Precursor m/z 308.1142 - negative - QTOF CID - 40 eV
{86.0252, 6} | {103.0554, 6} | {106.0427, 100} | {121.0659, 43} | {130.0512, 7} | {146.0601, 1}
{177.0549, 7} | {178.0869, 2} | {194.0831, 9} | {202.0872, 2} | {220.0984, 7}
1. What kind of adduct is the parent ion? [M-H]-
2. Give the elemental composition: C15H19NO6
3. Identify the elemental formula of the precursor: C15H18NO6-
4. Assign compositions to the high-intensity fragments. 194.0831 C10H12NO3-; 177.0549 C10H9O3-; 130.0512 C5H8NO3-; 121.0659 C8H9O-; 106.0427 C7H6O-
5. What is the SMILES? COc1cccc(CC(NC(=O)C2COCCO2)C(=O)O)c1
